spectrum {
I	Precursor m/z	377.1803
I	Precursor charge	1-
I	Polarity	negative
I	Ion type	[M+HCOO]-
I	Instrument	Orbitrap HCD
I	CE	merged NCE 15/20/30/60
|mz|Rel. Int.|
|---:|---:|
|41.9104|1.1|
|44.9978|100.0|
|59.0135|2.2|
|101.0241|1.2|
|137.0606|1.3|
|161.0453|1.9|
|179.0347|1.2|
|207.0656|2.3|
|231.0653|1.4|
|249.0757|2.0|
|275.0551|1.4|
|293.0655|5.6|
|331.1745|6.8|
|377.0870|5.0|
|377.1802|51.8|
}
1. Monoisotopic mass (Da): 332.1835
2. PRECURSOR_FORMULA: C17H29O9-
3. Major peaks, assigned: 331.1745 C16H27O7-; 44.9978 CHO2-
4. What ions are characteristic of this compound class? 59.0135 = acetate or sugar cross-ring ion
5. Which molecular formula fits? C16H28O7
6. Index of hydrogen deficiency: 3
7. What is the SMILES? CC1(C)OC2(C)CCC1CC2OC1OC(CO)C(O)C(O)C1O
8. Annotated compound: (1R,4S,6R)-1,3,3-Trimethyl-2-oxabicyclo[2.2.2]oct-6-yl beta-D-glucopyranoside
9. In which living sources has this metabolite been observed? Atractylodes lancea, Atractylodes japonica and others
